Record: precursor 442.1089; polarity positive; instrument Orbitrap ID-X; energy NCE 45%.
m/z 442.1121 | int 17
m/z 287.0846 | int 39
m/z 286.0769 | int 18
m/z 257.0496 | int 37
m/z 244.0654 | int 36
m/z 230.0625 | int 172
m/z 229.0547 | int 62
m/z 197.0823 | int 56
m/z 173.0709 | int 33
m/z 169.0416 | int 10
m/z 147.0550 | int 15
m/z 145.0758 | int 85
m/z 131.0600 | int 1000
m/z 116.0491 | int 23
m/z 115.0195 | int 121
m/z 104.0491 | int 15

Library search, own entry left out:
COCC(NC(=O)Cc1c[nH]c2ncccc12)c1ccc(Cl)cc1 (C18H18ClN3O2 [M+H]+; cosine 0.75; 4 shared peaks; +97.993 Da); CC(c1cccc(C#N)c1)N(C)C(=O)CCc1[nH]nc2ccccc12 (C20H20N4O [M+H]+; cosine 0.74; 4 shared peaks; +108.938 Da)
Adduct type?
[M+H]+
Monoisotopic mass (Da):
441.1026
Chemical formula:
C21H20ClN5O2S
Precursor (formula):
C21H21ClN5O2S+
Key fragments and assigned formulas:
257.0496 C12H9N4OS+, 244.0654 C11H10N5S+, 229.0547 C11H9N4S+
Structure, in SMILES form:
C(Oc1c(C)cc(C)cc1Cl)C(=O)NCc1ccc(-c2nn3c(C)nnc3s2)cc1
